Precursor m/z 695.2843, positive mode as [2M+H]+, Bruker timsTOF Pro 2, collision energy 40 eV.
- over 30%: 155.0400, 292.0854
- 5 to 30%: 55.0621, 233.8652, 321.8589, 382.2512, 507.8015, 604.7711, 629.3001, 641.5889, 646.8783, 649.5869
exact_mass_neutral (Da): 347.1401. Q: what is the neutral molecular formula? C18H22ClN3O2. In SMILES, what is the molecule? CN(C(=O)c1cc(Cl)cn1C)c1ccc(C(=O)NC(C)(C)C)cc1.
